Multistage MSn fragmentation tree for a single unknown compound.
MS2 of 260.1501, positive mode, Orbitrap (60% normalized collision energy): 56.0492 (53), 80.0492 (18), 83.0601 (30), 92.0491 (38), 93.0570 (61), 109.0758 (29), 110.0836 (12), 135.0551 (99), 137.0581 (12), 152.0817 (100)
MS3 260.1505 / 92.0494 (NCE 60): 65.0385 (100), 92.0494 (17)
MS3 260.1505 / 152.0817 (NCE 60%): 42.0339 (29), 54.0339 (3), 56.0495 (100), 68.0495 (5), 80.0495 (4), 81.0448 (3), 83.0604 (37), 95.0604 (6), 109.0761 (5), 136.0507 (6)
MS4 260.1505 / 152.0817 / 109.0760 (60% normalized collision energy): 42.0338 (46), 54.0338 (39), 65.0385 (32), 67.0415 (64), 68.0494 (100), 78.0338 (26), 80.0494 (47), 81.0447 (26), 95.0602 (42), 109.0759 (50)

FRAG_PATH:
C13H18N5O+, minus C7H12N4O gives C6H6N+
C13H18N5O+, minus C6H8N2 gives C7H10N3O+, minus CHNO gives C6H9N2+
1. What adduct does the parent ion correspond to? [M+H]+
2. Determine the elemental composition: C13H17N5O
3. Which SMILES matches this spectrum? c1ncccc1CNC(=O)Nc1c(C)nn(C)c1C
